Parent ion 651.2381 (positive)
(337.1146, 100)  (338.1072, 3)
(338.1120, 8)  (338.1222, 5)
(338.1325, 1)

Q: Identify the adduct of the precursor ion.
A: [2M+Na]+
Q: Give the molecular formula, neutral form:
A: C15H17F3N2O2
Q: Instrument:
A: Bruker timsTOF Pro 2
Q: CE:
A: 20 eV
Q: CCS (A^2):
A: 235.4
